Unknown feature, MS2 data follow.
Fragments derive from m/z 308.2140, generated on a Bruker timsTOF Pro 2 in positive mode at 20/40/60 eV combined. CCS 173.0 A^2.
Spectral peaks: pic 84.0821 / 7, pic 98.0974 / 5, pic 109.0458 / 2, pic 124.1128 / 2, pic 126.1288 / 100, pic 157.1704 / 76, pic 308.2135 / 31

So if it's [M+H]+, the molecule itself is 308.2140 - 1.0073 = 307.2067 Da.
Elemental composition C17H26FN3O (+2.4 ppm, RDBE 6), picked from 11 formulas within 10 ppm.
Fragment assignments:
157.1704 C9H21N2+, loss of C8H6FNO
126.1288 C8H16N+, loss of C9H11FN2O
98.0974 C6H12N+, loss of C11H15FN2O
84.0821 C5H10N+, loss of C12H17FN2O; tetrahydropyridinium (piperidine type)
Pieces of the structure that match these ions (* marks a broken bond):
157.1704 *N(C)C1CCN(CCC)CC1
126.1288 *C1CCN(CCC)CC1
On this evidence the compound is 1-[(2-fluorophenyl)methyl]-3-methyl-3-(1-propylpiperidin-4-yl)urea (C17H26FN3O), SMILES CCCN1CCC(N(C)C(=O)NCc2ccccc2F)CC1.
